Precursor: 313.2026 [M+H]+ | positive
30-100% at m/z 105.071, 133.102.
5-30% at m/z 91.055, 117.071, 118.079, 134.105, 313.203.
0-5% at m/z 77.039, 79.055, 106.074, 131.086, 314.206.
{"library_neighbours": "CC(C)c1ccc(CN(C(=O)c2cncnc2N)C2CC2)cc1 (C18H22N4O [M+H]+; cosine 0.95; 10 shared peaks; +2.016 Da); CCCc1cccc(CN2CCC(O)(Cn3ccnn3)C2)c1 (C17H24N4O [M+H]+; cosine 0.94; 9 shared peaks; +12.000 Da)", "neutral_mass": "312.1950", "candidate_formulas": "C18H24N4O (+1.0 ppm), C18H32S2 (+2.5 ppm), C16H29N2O2P (-4.3 ppm), C17H28O5 (+5.3 ppm); 21 CHNOPSFCl formulas within 10 ppm", "formula": "C18H24N4O", "diagnostic_ions": "91.055 = benzyl/tropylium; 77.039 = phenyl", "groups": "amide, tertiary amine, benzene ring, piperazine, pyrazole", "smiles": "CC(C)c1ccc(CN2CCN(C(=O)c3cn[nH]c3)CC2)cc1", "instrument": "Bruker timsTOF Pro 2", "collision_energy": "20/40/60 eV combined", "ccs": "186.4"}
